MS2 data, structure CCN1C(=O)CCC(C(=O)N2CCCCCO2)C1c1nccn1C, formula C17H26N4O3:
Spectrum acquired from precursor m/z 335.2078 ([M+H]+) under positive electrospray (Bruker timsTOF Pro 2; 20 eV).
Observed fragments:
idx  m/z  I(rel) [%]
1  335.208  100
2  234.124  95
3  290.150  19
4  253.155  8
5  206.130  5
6  138.103  4
7  189.067  3
Collision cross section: 177.9
